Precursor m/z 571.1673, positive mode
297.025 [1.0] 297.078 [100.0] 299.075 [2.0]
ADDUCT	[2M+Na]+
FORMULA	C13H14N4OS
INSTRUMENT	Bruker timsTOF Pro 2
COLLISION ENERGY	40 eV
CCS	224.9
